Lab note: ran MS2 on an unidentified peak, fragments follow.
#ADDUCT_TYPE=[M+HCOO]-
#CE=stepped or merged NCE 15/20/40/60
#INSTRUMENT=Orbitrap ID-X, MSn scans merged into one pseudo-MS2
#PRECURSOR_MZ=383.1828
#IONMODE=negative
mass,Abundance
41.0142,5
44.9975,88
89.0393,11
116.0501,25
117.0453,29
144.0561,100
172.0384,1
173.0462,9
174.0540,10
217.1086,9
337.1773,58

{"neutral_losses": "CH2O2 (formic acid from the adduct) to 337.1773", "formula": "C18H22N6O", "smiles": "Cc1c(C(=O)NCCn2cc(-c3ccccc3)nn2)cnn1C(C)C"}
